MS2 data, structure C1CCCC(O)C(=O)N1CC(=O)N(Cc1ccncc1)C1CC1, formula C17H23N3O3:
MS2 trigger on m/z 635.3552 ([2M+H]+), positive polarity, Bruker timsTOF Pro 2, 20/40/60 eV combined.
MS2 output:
peaks:
  - [114.093, 12, "C6H12NO+"]
  - [142.087, 19, "C7H12NO2+"]
  - [170.082, 40, "C8H12NO3+"]
  - [318.182, 100, "C17H24N3O3+"]
Ion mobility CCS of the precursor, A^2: 241.5
